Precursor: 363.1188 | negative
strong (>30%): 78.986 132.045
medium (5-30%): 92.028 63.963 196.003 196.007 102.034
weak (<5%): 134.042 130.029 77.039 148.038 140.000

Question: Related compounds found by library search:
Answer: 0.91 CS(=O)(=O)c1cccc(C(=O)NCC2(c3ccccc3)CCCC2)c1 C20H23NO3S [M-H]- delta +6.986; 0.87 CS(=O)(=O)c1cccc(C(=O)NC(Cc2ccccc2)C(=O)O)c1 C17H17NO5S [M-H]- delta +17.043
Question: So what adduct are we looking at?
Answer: [M-H]-
Question: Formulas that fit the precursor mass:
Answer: C18H21FN2O3S (+1.1 ppm), C14H20N8S2 (+2.3 ppm), C13H16F4N6O2 (-2.8 ppm), C13H25ClF3N2O2P (-9.2 ppm); 111 CHNOPSFCl formulas within 10 ppm
Question: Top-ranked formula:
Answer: C18H21FN2O3S
Question: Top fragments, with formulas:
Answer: 132.045 C8H6NO-; 78.986 CH3O2S-; 63.963 O2S-
Question: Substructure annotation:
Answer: amide, sulfone, tertiary amine, benzene ring, aryl fluoride
Question: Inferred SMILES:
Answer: CN(C)C(CNC(=O)c1cccc(S(C)(=O)=O)c1)c1cccc(F)c1
Question: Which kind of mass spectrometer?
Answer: Bruker timsTOF Pro 2
Question: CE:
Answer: 60 eV
Question: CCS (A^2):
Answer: 190.4
